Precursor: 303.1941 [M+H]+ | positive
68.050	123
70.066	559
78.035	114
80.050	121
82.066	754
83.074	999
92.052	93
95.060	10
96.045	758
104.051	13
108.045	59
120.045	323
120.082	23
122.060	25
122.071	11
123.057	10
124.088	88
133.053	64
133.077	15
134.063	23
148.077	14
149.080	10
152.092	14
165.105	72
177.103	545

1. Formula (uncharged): C15H22N6O
2. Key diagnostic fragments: 70.066 = pyrrolinium (proline/pyrrolidine immonium)
3. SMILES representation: CC(C)(C)n1nnnc1CN1CCC(Oc2cccnc2)C1
4. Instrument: Bruker timsTOF Pro 2
5. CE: 60 eV
